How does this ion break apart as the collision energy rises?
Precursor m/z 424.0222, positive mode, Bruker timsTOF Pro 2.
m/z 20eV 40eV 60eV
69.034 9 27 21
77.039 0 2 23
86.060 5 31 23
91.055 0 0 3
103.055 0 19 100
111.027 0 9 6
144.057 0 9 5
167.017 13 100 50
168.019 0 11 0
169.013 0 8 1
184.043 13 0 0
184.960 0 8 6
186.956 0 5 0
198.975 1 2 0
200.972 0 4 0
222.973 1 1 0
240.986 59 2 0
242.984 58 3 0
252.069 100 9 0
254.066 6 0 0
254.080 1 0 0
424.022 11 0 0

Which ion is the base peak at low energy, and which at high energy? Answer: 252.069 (C12H14NO3S+) and 103.055 (C8H7+), respectively.
adduct: [M+H]+
fragments: 252.069 C12H14NO3S+; 240.986 C10H10BrO2+; 184.043 C8H10NO2S+; 167.017 C8H7O2S+; 103.055 C8H7+; 86.060 C4H8NO+; 77.039 C6H5+; 69.034 C4H5O+
formula: C18H18BrNO4S
smiles: O=C(CCCOc1ccccc1Br)NC1CS(=O)(=O)c2ccccc21
